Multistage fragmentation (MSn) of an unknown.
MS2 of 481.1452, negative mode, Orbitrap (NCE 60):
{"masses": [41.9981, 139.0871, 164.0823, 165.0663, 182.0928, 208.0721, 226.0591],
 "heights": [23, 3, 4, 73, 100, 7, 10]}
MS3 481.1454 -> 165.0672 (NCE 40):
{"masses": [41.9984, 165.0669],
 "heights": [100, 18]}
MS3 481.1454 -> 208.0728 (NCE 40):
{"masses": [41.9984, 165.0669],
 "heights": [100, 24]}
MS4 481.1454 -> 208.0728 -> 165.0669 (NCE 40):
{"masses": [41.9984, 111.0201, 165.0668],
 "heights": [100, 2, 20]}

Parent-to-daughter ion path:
C20H20F3N6O5- -(C12H11F3N4O3)-> C8H9N2O2-
C20H20F3N6O5- -(C11H10F3N3O2)-> C9H10N3O3- -(CHNO)-> C8H9N2O2-
Question: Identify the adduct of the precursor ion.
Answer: [M+HCOO]-
Question: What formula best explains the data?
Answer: C19H19F3N6O3
Question: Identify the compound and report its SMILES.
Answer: FC(F)(F)c1cccc(-n2ccc(NC(=O)NCC3CCCC34NC(=O)NC4=O)n2)c1
